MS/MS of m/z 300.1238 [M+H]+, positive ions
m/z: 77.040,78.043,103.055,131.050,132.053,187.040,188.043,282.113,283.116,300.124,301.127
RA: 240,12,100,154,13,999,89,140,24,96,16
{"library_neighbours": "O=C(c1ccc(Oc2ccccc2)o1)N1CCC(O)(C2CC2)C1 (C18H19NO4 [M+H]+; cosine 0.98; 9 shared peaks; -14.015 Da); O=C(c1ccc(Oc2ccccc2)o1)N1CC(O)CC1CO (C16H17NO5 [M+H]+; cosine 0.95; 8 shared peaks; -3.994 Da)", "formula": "C17H17NO4", "diagnostic_ions": "77.040 = phenyl", "rdbe": "10", "smiles": "O=C(c1ccc(Oc2ccccc2)o1)N1CC(O)C2(CC2)C1", "instrument": "Bruker timsTOF Pro 2", "collision_energy": "20/40/60 eV combined", "ccs": "173.3"}
